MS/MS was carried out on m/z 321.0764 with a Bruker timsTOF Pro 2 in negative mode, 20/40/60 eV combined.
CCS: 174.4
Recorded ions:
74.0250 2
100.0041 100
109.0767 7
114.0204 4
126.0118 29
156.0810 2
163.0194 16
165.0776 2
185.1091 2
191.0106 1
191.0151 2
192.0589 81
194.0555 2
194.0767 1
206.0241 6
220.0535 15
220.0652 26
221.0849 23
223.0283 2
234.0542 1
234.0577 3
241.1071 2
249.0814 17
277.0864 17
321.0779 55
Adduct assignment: [M-H]-
neutral_monoisotopic_mass: 322.0833
Can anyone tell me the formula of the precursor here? C14H14ClN4O3-
What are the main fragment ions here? 277.0864 C13H14ClN4O-; 220.0652 C11H11ClN3-; 100.0041 C3H2NO3-
Losses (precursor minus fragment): CO2 (carbon dioxide) to 277.0864
Formula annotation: C14H15ClN4O3
What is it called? 2-{[1-(3-chlorophenyl)-5-propyl-1H-1,2,3-triazol-4-yl]formamido}acetic acid
What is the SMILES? CCCc1c(C(=O)NCC(=O)O)nnn1-c1cccc(Cl)c1
